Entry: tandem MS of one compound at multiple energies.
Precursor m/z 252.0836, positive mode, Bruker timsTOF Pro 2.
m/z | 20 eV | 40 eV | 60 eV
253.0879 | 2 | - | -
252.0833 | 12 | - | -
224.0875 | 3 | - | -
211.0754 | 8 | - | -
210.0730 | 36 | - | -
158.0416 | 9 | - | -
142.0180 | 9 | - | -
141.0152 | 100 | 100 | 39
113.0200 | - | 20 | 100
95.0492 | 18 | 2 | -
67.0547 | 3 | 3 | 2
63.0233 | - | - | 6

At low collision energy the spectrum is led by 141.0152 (C7H3F2O+); at high energy, 113.0200 (C6H3F2+) takes over.
ADDUCT	[M+H-CH3OH]+
FORMULA	C14H15F2NO3
SMILES	COC(=O)CC(NC(=O)c1ccc(F)cc1F)C1CC1
